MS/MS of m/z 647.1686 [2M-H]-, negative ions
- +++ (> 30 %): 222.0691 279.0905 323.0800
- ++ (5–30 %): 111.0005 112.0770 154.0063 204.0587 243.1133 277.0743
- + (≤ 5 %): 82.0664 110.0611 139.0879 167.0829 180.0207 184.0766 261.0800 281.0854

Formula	C15H17ClN2O4
Precursor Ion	C30H33Cl2N4O8-
Fragments	323.0800 C15H16ClN2O4-, 279.0905 C14H16ClN2O2-, 222.0691 C12H13ClNO-
Smiles	CNC(=O)C1CCC(C(=O)O)N(C(=O)c2ccc(Cl)cc2)C1
Instrument	Bruker timsTOF Pro 2
Collision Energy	60 eV
Ccs	250.4
